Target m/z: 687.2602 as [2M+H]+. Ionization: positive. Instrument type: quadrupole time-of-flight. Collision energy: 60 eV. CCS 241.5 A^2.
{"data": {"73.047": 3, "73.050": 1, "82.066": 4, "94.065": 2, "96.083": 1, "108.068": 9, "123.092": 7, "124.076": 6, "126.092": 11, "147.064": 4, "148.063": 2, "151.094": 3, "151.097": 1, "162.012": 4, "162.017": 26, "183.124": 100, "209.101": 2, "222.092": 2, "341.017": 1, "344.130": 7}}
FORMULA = C14H16F3N5O2
NAME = 4-[(3S,4S)-4-methoxy-1-[5-(trifluoromethyl)-1H-pyrrole-3-carbonyl]pyrrolidin-3-yl]-1-methyl-1H-1,2,3-triazole
SMILES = COC1CN(C(=O)c2c[nH]c(C(F)(F)F)c2)CC1c1cn(C)nn1
